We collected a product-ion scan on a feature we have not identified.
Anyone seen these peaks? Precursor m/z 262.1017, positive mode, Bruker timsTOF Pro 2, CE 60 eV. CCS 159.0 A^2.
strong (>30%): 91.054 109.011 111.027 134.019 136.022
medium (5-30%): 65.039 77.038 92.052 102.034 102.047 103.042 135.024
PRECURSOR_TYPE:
[M+H]+
Candidate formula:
C13H15N3OS
What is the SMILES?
Cc1ccc(-c2cc(C(=O)N3CCCC3)n[nH]2)s1
